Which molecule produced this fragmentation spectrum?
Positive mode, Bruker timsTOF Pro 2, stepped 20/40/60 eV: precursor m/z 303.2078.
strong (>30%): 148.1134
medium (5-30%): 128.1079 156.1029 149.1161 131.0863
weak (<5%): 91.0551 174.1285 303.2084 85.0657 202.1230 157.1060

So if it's [M+H]+, the molecule itself is 303.2078 - 1.0073 = 302.2005 Da.
There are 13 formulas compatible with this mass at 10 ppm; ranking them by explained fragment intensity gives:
C18H26N2O2 +3.6 ppm, 93%
C11H23FN8O +8.7 ppm, 80%
C11H26N8S +1.4 ppm, 68%
C13H24F2N6 -8.4 ppm, 67%
Result: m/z 156.1029 explained (C8H14NO2+, C18H26N2O2); not explained (C11H23FN8O).
Formula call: C18H26N2O2 | +3.6 ppm | RDBE 7
Fragment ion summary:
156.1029 C8H14NO2+, loss of C10H13N
148.1134 C10H14N+, loss of C8H13NO2
131.0863 C10H11+, loss of C8H16N2O2
128.1079 C7H14NO+, loss of C11H13NO
91.0551 C7H7+, loss of C11H20N2O2; benzyl/tropylium
Fragmentation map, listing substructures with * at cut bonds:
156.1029 *C(=O)C(C)NC(=O)C(C)(C)C
148.1134 *N1CCC(c2ccccc2)C1
131.0863 *CCC(C*)c1ccccc1
128.1079 *C(C)NC(=O)C(C)(C)C
The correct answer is 2,2-dimethyl-N-[1-oxo-1-(3-phenylpyrrolidin-1-yl)propan-2-yl]propanamide, C18H26N2O2, SMILES CC(NC(=O)C(C)(C)C)C(=O)N1CCC(c2ccccc2)C1.
